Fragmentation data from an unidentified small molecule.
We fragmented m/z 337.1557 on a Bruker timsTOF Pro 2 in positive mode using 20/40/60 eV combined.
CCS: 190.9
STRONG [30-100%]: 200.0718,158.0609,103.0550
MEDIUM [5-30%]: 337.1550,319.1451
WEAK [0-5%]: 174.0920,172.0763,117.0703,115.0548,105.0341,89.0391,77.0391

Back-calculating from [M+H]+, 337.1557 - 1.0073 yields a neutral mass of 336.1484 Da.
With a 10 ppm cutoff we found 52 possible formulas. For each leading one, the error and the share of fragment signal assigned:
C17H21FN2O4 -0.3 ppm, 100%
C13H20N8OS +1.0 ppm, 100%
C20H20N2O3 +3.1 ppm, 100%
C15H21ClN6O +5.6 ppm, 100%
Equal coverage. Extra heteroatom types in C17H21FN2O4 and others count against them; C20H20N2O3 stands (+3.1 ppm, RDBE 12).
Explained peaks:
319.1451 C20H19N2O2+, loss of water (H2O)
200.0718 C12H10NO2+, loss of C8H11NO
174.0920 C11H12NO+, loss of C9H9NO2
158.0609 C10H8NO+, loss of C10H13NO2
105.0341 C7H5O+, loss of C13H16N2O2
103.0550 C8H7+, loss of C12H14N2O3
77.0391 C6H5+, loss of C14H16N2O3; phenyl
Everything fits COCc1ccc(NC(=O)CCc2ncc(-c3ccccc3)o2)cc1, a C20H20N2O3 molecule.
